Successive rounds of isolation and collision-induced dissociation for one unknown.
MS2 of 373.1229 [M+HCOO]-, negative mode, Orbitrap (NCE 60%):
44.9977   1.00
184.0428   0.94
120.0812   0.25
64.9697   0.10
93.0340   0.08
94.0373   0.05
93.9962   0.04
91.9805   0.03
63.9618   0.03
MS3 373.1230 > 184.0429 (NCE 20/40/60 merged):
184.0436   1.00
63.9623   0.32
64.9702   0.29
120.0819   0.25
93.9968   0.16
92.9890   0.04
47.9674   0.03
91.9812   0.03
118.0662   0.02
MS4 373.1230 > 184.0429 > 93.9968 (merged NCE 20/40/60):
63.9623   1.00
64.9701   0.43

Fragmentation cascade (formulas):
C19H21N2O4S- -(C11H11NO2)-> C8H10NO2S- -(C7H6)-> CH4NO2S-
FORMULA: C18H20N2O2S
NAME: N-[2-(1H-indol-3-yl)ethyl]-N,4-dimethylbenzenesulfonamide
SMILES: Cc1ccc(S(=O)(=O)N(C)CCc2c[nH]c3ccccc23)cc1
